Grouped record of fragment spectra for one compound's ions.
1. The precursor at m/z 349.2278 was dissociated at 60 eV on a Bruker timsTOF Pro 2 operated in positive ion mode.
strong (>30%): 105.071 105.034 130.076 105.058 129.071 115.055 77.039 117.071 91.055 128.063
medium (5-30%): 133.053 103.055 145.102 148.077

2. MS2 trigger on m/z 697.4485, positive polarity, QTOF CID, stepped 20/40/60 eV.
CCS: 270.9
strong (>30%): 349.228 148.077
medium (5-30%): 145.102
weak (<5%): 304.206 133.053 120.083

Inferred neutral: 348.2205 from 349.2278 as [M+H]+; 348.2206 from 697.4485 as [2M+H]+
Predicted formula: C23H28N2O. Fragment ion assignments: from the [2M+H]+ precursor, 349.228 C23H29N2O+, 304.206 C22H26N+, 148.077 C9H10NO+, 145.102 C11H13+. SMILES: Cc1ccccc1C1CC(N(C(=O)c2ccc(C(C)N)cc2)C2CC2)C1.
